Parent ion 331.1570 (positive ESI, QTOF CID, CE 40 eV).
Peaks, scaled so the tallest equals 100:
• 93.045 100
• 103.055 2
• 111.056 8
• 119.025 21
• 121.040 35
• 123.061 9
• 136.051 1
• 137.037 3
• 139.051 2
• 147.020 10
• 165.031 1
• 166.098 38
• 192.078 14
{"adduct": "[M+H]+", "formula": "C17H19FN4O2", "smiles": "c1(F)ccc(C(C)NC(=O)Nc2ccnc(C(=O)N(C)C)c2)cc1"}
